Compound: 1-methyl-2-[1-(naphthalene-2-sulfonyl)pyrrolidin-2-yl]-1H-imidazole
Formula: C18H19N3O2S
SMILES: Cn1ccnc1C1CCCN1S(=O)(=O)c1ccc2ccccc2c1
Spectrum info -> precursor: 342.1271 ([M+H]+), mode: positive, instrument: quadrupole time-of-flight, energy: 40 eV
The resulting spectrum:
Big peaks (30-100%) at m/z 127.055 / 135.093 / 122.085 / 191.017.
Mid-size peaks (5-30%) at m/z 107.061 / 342.128 / 121.077 / 123.092.
CCS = 179.3
